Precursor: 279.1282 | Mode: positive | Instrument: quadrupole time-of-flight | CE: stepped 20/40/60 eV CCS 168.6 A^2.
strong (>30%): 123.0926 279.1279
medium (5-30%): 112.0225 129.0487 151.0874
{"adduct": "[M+H]+", "formula": "C13H18N4OS", "smiles": "Cc1csc(CNC(=O)Cc2c(C)nn(C)c2C)n1", "name": "N-[(4-methyl-1,3-thiazol-2-yl)methyl]-2-(1,3,5-trimethyl-1H-pyrazol-4-yl)acetamide"}
